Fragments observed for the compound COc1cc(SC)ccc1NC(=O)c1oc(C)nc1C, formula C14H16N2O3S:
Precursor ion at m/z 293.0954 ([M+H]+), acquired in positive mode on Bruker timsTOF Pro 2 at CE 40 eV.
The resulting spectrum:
Product m/z,abundance,Ion
93.058,9,C6H7N+
96.045,10,C5H6NO+
97.053,21,C5H7NO+
98.060,100,C5H8NO+
124.032,20,
130.066,11,
139.045,15,C7H9NS+
148.040,14,C8H6NO2+
155.040,12,C7H9NOS+
158.060,12,
159.067,8,
162.055,11,
166.032,10,C8H8NOS+
167.040,8,C8H9NOS+
180.012,11,C8H6NO2S+
187.063,18,
195.035,72,C9H9NO2S+
219.035,15,
221.039,8,
236.062,36,C11H12N2O2S+
